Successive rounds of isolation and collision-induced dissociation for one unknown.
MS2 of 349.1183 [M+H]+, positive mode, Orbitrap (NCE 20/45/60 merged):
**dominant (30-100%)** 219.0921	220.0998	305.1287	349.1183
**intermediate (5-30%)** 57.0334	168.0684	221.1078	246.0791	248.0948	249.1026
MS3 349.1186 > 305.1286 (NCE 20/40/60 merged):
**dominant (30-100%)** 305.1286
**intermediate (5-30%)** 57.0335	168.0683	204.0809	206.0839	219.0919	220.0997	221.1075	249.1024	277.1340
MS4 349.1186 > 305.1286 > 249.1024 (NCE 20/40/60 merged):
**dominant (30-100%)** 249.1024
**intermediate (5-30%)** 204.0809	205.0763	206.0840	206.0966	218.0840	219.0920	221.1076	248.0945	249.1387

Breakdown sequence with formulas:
C20H17N2O4+ -(CO2)-> C19H17N2O2+ -(C3H4O)-> C16H13N2O+
{"formula": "C20H16N2O4", "class": "Camptothecins", "np_class": "Alkaloids > Tryptophan alkaloids > Pyrroloquinoline alkaloids", "smiles": "c12ccccc1nc1c(c2)Cn2c-1cc1c(c2=O)COC(=O)C1(O)CC", "name": "camptothecin", "reported_from": "Camptotheca acuminata, Nothapodytes nimmoniana, Ophiorrhiza pumila, among others"}
